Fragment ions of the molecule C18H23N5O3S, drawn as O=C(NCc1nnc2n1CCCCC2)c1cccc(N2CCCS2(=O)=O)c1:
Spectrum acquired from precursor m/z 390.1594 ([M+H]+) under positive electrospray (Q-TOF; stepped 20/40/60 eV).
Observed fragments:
minor, 0-5%: 117.0582 [C8H7N+], 132.0813 [C9H10N+], 105.0705. intermediate, 5-30%: 150.1036 [C8H12N3+], 104.0502 [C7H6N+], 196.0435 [C9H10NO2S+], 132.0451 [C8H6NO+], 298.1675 [C16H20N5O+]. dominant, 30-100%: 390.1609 [C18H24N5O3S+], 224.0388 [C10H10NO3S+].
